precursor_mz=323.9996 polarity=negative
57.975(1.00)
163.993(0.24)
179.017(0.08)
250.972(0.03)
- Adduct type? [M-H]-
- What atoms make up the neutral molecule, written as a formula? C13H11NO5S2
- Please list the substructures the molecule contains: carboxylic acid, lactam, methoxy, thioether, benzene ring
- Inferred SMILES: COc1cc(C=C2SC(=S)NC2=O)ccc1OCC(=O)O
- What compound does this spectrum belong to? IMR-1A
- Instrument: Orbitrap ID-X
- Which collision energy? NCE 60%
